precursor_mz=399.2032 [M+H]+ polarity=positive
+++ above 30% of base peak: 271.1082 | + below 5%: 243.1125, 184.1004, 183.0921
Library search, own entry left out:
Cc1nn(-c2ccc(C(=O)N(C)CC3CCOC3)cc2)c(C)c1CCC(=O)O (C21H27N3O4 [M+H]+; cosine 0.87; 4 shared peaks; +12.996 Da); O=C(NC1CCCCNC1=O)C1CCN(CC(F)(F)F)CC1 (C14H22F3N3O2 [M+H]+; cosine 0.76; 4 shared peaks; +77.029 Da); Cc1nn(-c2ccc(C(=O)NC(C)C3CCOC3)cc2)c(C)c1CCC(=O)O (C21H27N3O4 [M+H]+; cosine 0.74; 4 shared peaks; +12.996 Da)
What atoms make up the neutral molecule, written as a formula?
C21H26N4O4
Note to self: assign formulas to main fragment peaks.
271.1082 C15H15N2O3+, 184.1004 C12H12N2+
Which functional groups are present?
carboxylic acid; amide; benzene ring; pyrrolidine; pyrazole
Structure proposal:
CNC(=O)C1CCCN1C(=O)c1ccc(-n2nc(C)c(CCC(=O)O)c2C)cc1
Which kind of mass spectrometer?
Bruker timsTOF Pro 2
Which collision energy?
40 eV
Collision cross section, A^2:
201.7
